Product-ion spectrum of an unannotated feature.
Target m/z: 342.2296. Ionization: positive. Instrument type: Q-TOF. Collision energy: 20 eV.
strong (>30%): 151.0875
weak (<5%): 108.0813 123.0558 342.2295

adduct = [M+H]+
precursor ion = C19H28N5O+
fragments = 151.0875 C8H11N2O+
formula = C19H27N5O
smiles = CCn1nc(C)c(C(=O)N2CCN(C(C)c3cccnc3)CC2)c1C
